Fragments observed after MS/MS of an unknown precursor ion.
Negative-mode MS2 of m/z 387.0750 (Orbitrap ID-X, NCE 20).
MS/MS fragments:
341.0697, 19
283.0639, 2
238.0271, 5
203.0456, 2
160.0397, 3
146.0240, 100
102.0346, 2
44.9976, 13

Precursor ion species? [M+HCOO]-
Dominant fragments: 341.0697 C18H14ClN2O3-, 146.0240 C8H4NO2-, 44.9976 CHO2-
In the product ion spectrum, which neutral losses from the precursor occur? CH2O2 (formic acid from the adduct) to 341.0697
Candidate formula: C18H15ClN2O3
Elucidated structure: N#Cc1ccc(C(=O)OCC(=O)NCCc2ccc(Cl)cc2)cc1
